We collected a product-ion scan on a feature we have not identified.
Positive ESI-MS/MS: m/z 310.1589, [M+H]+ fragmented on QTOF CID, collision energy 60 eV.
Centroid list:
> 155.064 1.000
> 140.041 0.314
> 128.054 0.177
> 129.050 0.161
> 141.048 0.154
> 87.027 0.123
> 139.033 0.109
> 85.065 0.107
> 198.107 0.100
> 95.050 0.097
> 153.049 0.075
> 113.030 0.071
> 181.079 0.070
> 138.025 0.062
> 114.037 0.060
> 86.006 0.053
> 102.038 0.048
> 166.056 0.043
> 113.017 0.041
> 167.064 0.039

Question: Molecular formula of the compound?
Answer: C15H23N3O2S
Question: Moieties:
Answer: amide; alcohol; piperazine; thiazole
Question: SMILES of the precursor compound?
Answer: CCc1cnc(N2CCN(C(=O)C3(O)CCCC3)CC2)s1
